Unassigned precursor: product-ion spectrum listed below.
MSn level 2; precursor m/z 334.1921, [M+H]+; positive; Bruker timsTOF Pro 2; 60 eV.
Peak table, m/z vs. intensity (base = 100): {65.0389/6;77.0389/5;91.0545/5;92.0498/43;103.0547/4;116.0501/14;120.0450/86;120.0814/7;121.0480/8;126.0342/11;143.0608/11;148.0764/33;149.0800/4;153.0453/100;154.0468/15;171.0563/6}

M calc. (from [M+H]+): 334.1921 - 1.0073 = 333.1848 Da
Neutral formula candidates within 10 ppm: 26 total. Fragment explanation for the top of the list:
C18H24FN3O2 -1.3 ppm, 65%
C21H23N3O +2.1 ppm, 92%
C18H27N3OS -8.0 ppm, 65%
Final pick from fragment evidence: C21H23N3O, at +2.1 ppm, RDBE 12.
So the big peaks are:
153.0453 C10H5N2+, loss of C11H19NO
148.0764 C9H10NO+, loss of C12H14N2
120.0450 C7H6NO+, loss of C14H18N2
116.0501 C8H6N+, loss of C13H18N2O
92.0498 C6H6N+, loss of C15H18N2O
Fragments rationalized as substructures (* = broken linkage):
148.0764 *C(=O)c1ccc(N(*)CC)cc1
Taken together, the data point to CCN(c1ccc(C(=O)N2CCc3ccc(C#N)cc32)cc1)C(C)C (C21H23N3O).
